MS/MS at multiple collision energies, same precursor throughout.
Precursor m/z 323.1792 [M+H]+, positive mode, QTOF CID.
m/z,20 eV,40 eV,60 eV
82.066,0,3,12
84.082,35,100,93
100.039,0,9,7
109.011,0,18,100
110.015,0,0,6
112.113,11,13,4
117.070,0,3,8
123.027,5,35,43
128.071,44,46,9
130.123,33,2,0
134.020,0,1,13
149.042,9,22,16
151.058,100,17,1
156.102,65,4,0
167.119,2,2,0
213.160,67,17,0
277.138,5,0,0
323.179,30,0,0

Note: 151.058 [C9H11S+] is the top peak at low CE, replaced by 109.011 [C6H5S+] once the energy is high.
{"fragments": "213.160 C11H21N2O2+; 156.102 C8H14NO2+; 151.058 C9H11S+; 149.042 C9H9S+; 134.020 C8H6S+; 130.123 C7H16NO+; 128.071 C6H10NO2+; 123.027 C7H7S+", "formula": "C17H26N2O2S", "smiles": "C(NC(=O)N1CCC(OCC)CC1)C(C)Sc1ccccc1"}
